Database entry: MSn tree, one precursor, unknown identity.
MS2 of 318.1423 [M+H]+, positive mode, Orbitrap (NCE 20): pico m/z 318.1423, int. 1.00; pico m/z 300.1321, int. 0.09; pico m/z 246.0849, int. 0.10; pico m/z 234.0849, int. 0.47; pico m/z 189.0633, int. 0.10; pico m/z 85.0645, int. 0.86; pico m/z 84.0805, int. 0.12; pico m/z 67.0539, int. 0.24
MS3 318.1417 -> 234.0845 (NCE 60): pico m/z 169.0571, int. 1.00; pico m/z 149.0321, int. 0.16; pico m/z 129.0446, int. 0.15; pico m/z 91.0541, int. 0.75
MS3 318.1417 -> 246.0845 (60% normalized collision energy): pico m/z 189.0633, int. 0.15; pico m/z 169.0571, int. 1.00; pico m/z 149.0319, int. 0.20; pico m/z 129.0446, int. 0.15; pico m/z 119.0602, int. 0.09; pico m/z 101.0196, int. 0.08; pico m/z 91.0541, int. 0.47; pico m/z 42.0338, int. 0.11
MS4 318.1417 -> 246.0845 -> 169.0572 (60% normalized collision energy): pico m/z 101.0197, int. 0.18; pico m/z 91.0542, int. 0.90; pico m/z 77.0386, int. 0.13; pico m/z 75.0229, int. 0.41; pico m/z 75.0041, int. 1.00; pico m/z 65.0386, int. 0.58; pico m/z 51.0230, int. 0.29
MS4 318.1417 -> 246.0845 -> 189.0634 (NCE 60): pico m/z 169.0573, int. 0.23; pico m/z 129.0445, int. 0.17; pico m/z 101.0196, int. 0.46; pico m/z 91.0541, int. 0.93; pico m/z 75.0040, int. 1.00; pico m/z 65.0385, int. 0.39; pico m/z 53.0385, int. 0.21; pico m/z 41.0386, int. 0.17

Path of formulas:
C14H19F3N3O2+ -(C5H8O)-> C9H11F3N3O+
C14H19F3N3O2+ -(C4H8O)-> C10H11F3N3O+ -(C2H4FNO)-> C8H7F2N2+
C14H19F3N3O2+ -(C4H8O)-> C10H11F3N3O+ -(C2H3NO)-> C8H8F3N2+
{"formula": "C14H18F3N3O2", "name": "2-[5-cyclopropyl-3-(trifluoromethyl)-1H-pyrazol-1-yl]-N-(tetrahydro-2-furanylmethyl)acetamide", "smiles": "O=C(Cn1nc(C(F)(F)F)cc1C1CC1)NCC1CCCO1"}
